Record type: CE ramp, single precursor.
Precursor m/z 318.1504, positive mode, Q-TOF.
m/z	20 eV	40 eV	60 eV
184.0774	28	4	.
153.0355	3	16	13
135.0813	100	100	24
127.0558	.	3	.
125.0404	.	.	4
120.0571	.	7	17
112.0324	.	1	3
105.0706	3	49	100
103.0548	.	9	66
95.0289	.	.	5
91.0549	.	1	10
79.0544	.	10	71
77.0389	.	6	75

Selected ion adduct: [M+H]+
Determine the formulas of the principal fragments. 184.0774 C9H11FNO2+, 153.0355 C8H6FO2+, 120.0571 C8H8O+, 103.0548 C8H7+, 79.0544 C6H7+, 77.0389 C6H5+
Based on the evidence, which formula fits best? C18H20FNO3
Top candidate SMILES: COc1ccc(C(=O)N(C)C(C)c2ccccc2OC)cc1F
Name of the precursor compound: 3-fluoro-4-methoxy-N-[1-(2-methoxyphenyl)ethyl]-N-methylbenzamide
